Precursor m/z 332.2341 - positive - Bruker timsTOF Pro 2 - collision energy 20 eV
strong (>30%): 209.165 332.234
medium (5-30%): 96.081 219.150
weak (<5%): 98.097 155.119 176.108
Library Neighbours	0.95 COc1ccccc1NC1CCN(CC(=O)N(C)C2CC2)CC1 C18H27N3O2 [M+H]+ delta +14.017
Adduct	[M+H]+
Neutral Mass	331.2260
Formula	C19H29N3O2
Groups	amide; methoxy; tertiary amine; aniline nitrogen; benzene ring; piperidine
Smiles	COc1ccccc1NC1CCN(CC(=O)N2CCCCC2)CC1
Name	2-{4-[(2-methoxyphenyl)amino]piperidin-1-yl}-1-(piperidin-1-yl)ethan-1-one
